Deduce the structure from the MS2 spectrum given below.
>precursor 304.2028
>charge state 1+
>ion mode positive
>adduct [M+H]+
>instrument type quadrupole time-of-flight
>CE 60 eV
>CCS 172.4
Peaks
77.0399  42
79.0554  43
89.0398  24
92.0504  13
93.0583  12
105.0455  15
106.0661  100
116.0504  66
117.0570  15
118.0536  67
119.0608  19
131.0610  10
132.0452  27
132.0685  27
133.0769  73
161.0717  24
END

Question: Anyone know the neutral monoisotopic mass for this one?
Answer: 303.1947
Question: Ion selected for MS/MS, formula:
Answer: C17H26N3O2+
Question: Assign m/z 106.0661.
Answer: C7H8N+
Question: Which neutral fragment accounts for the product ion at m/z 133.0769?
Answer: C9H17NO2
Question: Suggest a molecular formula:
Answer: C17H25N3O2
Question: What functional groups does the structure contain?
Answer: methoxy; secondary amine; furan; pyrazole
Question: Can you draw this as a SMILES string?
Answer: COC1(CNCc2c[nH]nc2-c2ccc(C)o2)CCCCC1
